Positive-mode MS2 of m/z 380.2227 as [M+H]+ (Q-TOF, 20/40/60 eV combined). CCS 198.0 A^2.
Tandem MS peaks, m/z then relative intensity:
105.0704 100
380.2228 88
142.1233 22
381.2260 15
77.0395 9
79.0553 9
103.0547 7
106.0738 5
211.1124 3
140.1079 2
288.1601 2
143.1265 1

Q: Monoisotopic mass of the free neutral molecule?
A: 379.2147
Q: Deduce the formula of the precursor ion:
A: C24H30NO3+
Q: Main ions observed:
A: 142.1233 C8H16NO+; 105.0704 C8H9+; 103.0547 C8H7+; 79.0553 C6H7+; 77.0395 C6H5+
Q: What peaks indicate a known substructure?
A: 77.0395 = phenyl
Q: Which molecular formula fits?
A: C24H29NO3
Q: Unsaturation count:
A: 11
Q: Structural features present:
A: amide, benzene ring, pyrrolidine
Q: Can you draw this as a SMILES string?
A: Cc1cccc(COc2cccc(CC(=O)N3CCC4(CCCOC4)C3)c2)c1
